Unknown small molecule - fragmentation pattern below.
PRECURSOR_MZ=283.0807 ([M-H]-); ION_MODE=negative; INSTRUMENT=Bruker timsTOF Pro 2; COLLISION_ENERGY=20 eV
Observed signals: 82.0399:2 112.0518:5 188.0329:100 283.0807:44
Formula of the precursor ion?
C12H10F3N4O-
Key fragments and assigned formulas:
188.0329 C8H5F3NO-
Empirical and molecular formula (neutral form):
C12H11F3N4O
Equivalents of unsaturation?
8
What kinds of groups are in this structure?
amide, benzene ring, trifluoromethyl
Identify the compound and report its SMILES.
Cc1nc(CNC(=O)c2ccc(C(F)(F)F)cc2)n[nH]1
